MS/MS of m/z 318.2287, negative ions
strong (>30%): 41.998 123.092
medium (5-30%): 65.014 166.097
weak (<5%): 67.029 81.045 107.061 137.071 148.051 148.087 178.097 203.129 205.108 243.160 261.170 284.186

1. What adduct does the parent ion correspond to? [M-H]-
2. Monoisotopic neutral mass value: 319.2372
3. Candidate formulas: C17H37NS2 (-2.4 ppm), C17H29N5O (-3.9 ppm), C17H34FNOS (+4.6 ppm); 4 CHNOPSFCl formulas within 5 ppm
4. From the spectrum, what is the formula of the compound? C17H29N5O
5. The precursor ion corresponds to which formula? C17H28N5O-
6. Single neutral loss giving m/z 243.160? C3H9NO
7. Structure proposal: CC1(C)CC(=NNC(=O)c2cc(C(C)(C)C)[nH]n2)CC(C)(C)N1
8. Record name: 3-tert-butyl-N'-(2,2,6,6-tetramethyl-4-piperidinylidene)-1H-pyrazole-5-carbohydrazide
9. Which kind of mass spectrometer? Orbitrap ID-X
10. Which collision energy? NCE 60
